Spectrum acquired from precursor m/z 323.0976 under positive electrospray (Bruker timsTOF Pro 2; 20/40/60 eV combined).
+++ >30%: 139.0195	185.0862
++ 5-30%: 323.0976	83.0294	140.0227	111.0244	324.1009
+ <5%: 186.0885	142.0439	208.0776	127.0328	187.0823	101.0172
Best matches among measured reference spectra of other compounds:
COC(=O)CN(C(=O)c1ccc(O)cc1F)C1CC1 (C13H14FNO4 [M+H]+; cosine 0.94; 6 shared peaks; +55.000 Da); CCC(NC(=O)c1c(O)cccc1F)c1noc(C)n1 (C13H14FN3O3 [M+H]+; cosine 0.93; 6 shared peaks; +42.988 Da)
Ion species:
[M+H]+
Deduce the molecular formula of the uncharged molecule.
C14H15FN4O2S
MS2 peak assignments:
139.0195 C7H4FO2+, 111.0244 C6H4FO+, 83.0294 C5H4F+
Anyone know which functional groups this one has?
amide; phenol; benzene ring; piperazine; aryl fluoride
What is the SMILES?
Cc1nsc(N2CCN(C(=O)c3ccc(O)cc3F)CC2)n1
